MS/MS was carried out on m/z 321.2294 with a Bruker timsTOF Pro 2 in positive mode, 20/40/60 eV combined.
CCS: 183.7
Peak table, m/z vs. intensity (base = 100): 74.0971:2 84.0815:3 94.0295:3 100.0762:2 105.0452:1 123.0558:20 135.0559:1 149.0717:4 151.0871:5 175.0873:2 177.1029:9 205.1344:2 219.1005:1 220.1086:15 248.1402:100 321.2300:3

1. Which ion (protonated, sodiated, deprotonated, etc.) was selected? [M+H]+
2. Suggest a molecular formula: C17H28N4O2
3. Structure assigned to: 1-[1-(6-ethoxypyridin-2-yl)piperidin-4-yl]-3-methyl-3-(propan-2-yl)urea
4. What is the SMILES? CCOc1cccc(N2CCC(NC(=O)N(C)C(C)C)CC2)n1
